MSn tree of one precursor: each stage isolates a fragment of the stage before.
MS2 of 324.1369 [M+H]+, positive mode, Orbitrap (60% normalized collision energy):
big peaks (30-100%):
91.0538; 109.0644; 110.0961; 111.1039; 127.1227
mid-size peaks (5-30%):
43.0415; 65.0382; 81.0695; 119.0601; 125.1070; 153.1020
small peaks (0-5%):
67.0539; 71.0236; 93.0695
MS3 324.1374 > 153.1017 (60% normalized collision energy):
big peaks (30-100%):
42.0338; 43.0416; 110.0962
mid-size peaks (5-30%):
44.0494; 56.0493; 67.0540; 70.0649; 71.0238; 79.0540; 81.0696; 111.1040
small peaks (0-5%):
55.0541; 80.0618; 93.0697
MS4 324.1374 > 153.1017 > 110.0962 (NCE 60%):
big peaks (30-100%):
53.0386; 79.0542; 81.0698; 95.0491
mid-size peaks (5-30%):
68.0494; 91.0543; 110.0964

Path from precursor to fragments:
C15H22N3O3S+ -(C7H9NO2S)-> C8H13N2O+ -(CHNO)-> C7H12N+
{"formula": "C15H21N3O3S", "smiles": "C12CCCC1CN(NC(=O)NS(=O)(=O)c1ccc(C)cc1)C2", "name": "gliclazide"}
